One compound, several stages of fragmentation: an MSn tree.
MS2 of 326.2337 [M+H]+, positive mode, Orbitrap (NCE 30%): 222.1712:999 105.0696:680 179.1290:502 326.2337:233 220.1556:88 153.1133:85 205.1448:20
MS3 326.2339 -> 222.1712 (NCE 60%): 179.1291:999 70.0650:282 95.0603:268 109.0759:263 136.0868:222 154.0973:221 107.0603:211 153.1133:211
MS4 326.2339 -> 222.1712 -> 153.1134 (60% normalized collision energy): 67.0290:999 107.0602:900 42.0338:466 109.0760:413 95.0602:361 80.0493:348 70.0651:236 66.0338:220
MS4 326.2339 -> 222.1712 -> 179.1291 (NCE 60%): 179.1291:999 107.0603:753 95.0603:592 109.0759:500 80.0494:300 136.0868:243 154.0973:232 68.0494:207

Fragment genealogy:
C19H28N5+ -(C8H8)-> C11H20N5+ -(C4H7N)-> C7H13N4+
C19H28N5+ -(C8H8)-> C11H20N5+ -(C2H5N)-> C9H15N4+
Predicted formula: C19H27N5. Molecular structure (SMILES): Cc1cc(N(C)C)nc(N2CCN(C(C)c3ccccc3)CC2)n1.
